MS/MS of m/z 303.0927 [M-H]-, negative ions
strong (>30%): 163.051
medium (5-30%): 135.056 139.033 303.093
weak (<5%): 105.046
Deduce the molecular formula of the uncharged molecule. C14H16N4O2S. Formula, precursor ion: C14H15N4O2S-. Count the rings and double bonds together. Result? 9. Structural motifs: amide, thiazole, pyrimidine. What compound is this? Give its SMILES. Cc1nc(C)c(CC(=O)Nc2nc(C3CC3)cs2)c(=O)[nH]1. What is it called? N-(4-cyclopropyl-1,3-thiazol-2-yl)-2-(2,4-dimethyl-6-oxo-1,6-dihydropyrimidin-5-yl)acetamide. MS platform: Bruker timsTOF Pro 2. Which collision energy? 20/40/60 eV combined. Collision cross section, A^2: 176.2.
